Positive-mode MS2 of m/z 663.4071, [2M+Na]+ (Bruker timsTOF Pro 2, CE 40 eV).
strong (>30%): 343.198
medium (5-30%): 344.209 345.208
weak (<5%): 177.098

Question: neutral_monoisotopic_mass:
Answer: 320.2100
Question: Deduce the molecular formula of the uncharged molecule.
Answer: C18H28N2O3
